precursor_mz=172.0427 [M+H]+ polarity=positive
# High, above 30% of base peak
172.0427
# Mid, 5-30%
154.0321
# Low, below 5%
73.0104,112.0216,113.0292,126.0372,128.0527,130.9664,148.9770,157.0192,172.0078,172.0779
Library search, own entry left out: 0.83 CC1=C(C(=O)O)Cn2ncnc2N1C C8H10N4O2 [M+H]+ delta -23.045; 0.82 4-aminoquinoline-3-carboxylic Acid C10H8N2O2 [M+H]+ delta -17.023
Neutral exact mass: 171.0354
Give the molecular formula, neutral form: C7H9NO2S
Give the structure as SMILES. CCc1nc(C)c(C(=O)O)s1
Instrument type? Orbitrap ID-X
Which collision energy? NCE 20%
